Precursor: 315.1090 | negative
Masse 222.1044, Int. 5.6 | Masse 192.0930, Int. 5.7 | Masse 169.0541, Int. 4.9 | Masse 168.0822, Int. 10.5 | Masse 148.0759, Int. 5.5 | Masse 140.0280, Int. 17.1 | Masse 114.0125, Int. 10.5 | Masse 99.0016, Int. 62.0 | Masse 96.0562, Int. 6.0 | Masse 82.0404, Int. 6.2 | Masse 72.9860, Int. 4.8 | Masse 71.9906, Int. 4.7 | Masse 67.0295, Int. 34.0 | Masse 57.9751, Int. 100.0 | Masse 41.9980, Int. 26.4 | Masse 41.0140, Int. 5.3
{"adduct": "[M-H]-", "formula": "C13H18F2N4OS", "fragments": "99.0016 C3H3N2S-; 67.0295 C3H3N2-; 41.9980 CNO-", "groups": "amide", "smiles": "Cc1nnc(N2CC(NC(=O)C3CCC(F)(F)CC3)C2)s1", "name": "4,4-Difluoro-N-[1-(5-methyl-1,3,4-thiadiazol-2-yl)azetidin-3-yl]cyclohexane-1-carboxamide", "instrument": "Orbitrap ID-X", "collision_energy": "60% (normalized)"}
